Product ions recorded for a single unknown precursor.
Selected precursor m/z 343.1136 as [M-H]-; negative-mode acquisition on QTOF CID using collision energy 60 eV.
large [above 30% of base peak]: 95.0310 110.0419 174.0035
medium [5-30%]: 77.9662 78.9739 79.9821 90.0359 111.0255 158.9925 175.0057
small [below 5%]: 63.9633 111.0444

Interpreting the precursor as [M-H]- gives M = 343.1136 + 1.0073, i.e. 344.1209 Da.
Even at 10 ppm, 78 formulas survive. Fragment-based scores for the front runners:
C15H21FN2O4S +0.8 ppm, 100%
C12H22F2N2O5S -2.5 ppm, 100%
C10H22ClFN6O2S +3.3 ppm, 100%
C9H22FN6O3PS +3.8 ppm, 100%
Tied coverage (C15H21FN2O4S / C12H22F2N2O5S). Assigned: C15H21FN2O4S | +0.8 ppm | RDBE 6
Interpretation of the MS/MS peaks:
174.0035 C6H5FNO2S-, loss of C9H15NO2
158.9925 C6H4FO2S-, loss of C9H16N2O2
95.0310 C6H4F-, loss of C9H16N2O4S
79.9821 H2NO2S-, loss of C15H18FNO2
78.9739 HNO2S-, loss of C15H19FNO2
77.9662 NO2S-, loss of C15H20FNO2
63.9633 O2S-, loss of C15H20FN2O2
Substructures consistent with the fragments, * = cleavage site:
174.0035 *NS(=O)(=O)c1ccc(F)cc1
158.9925 *S(=O)(=O)c1ccc(F)cc1
95.0310 *c1ccc(F)cc1
79.9821 *NS(*)(=O)=O
It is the C15H21FN2O4S compound drawn as CC1CN(C(=O)CCCNS(=O)(=O)c2ccc(F)cc2)CCO1.
